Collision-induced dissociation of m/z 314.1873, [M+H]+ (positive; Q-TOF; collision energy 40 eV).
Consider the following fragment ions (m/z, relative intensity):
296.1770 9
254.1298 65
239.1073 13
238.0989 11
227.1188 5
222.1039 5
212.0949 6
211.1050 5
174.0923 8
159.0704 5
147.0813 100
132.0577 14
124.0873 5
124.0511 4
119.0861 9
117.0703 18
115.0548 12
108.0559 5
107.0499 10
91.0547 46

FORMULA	C18H23N3O2
SMILES	COc1cccc(C2(C(=O)Nc3nn(C(C)C)cc3C)CC2)c1
NAME	1-(3-methoxyphenyl)-N-[4-methyl-1-(propan-2-yl)-1H-pyrazol-3-yl]cyclopropane-1-carboxamide
